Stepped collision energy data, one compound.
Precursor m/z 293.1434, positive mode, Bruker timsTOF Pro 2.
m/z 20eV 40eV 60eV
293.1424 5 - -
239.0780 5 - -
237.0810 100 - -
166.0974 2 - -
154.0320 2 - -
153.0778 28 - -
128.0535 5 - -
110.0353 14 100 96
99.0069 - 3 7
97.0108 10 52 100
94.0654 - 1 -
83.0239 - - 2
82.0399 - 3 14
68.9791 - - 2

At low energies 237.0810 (C10H13N4OS+) dominates the spectrum; 97.0108 (C5H5S+) does so at high energies.
{"adduct": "[M+H]+", "fragments": "237.0810 C10H13N4OS+; 153.0778 C6H9N4O+; 110.0353 C4H4N3O+; 97.0108 C5H5S+; 82.0399 C3H4N3+", "formula": "C14H20N4OS", "smiles": "CN(Cc1cccs1)C(=O)Nc1cnn(C(C)(C)C)c1"}
